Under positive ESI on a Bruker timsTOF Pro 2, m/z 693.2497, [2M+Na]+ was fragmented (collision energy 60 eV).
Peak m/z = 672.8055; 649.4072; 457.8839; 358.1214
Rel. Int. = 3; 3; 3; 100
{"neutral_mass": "335.1304", "formula": "C16H21N3O3S"}
